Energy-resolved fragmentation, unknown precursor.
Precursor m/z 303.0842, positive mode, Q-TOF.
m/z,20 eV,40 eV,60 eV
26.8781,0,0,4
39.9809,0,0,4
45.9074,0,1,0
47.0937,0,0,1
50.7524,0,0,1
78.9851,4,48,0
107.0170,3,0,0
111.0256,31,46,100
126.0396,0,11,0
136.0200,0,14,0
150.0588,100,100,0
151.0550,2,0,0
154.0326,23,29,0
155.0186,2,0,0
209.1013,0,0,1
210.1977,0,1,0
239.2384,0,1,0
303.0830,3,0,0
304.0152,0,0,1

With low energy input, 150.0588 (C5H12NO2S+) is the prominent product ion; with high energy input, 111.0256 (C6H7S+) is.
- The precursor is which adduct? [M+H]+
- Main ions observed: 154.0326 C7H8NOS+, 150.0588 C5H12NO2S+, 136.0200 C7H6NS+, 111.0256 C6H7S+, 78.9851 CH3O2S+
- Suggest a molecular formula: C12H18N2O3S2
- SMILES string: CC1CS(=O)(=O)CCN1C(=O)NCCc1cccs1
- Identified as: 3-methyl-1,1-dioxo-N-[2-(thiophen-2-yl)ethyl]-1lambda6-thiomorpholine-4-carboxamide
